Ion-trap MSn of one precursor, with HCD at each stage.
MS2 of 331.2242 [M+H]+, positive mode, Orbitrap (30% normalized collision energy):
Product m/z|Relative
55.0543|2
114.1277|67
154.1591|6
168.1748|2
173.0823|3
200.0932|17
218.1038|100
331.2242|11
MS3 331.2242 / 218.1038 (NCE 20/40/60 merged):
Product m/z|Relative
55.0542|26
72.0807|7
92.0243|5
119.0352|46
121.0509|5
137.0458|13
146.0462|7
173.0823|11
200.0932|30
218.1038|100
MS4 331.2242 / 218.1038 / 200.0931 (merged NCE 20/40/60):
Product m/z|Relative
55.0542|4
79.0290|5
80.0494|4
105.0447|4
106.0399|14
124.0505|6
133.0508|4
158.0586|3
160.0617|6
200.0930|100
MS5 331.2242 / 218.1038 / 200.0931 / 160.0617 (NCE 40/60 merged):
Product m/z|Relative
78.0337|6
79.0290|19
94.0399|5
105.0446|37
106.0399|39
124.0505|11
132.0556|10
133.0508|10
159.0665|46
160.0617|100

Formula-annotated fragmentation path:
C17H27N6O+, minus C7H15N gives C10H12N5O+, minus H2O gives C10H10N5+, minus C3H4 gives C7H6N5+
{"formula": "C17H26N6O", "smiles": "CC1CC(C)CN(C(C)(C)CNC(=O)c2ncnc3nc[nH]c23)C1"}
